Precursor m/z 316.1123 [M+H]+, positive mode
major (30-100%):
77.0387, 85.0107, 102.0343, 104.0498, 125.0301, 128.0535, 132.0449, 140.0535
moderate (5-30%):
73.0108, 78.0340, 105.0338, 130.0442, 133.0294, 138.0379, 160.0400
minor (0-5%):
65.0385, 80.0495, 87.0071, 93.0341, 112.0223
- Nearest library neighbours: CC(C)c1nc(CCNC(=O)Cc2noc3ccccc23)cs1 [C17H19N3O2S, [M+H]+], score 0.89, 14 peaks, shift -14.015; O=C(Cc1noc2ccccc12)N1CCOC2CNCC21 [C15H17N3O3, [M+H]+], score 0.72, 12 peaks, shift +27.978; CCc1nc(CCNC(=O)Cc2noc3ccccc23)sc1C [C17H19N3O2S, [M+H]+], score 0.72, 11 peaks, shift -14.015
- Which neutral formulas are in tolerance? C16H14F5N (+1.2 ppm), C16H17N3O2S (+2.8 ppm), C18H15F2NO2 (-6.5 ppm), C11H17F4N3OS (+6.9 ppm); 49 CHNOPSFCl formulas within 10 ppm
- Formula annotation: C16H17N3O2S
- Which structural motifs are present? amide, benzene ring, thiazole
- Report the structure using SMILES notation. CCc1nc(CCNC(=O)Cc2noc3ccccc23)cs1
- Instrument: Bruker timsTOF Pro 2
- CE: 60 eV
- Collision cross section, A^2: 172.6
